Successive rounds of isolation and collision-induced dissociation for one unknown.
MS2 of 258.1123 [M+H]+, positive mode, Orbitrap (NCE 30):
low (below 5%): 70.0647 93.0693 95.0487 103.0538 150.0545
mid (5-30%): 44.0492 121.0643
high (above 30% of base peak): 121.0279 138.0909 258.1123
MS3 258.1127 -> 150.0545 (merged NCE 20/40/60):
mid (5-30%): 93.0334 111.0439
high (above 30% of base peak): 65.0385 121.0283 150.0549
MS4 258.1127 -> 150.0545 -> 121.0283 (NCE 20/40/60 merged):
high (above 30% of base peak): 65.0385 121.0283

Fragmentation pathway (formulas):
C15H16NO3+ -(C7H8O)-> C8H8NO2+ -(CH3N)-> C7H5O2+
formula: C15H15NO3
smiles: O=C(c1ccccc1O)N1CCC(c2ccco2)C1
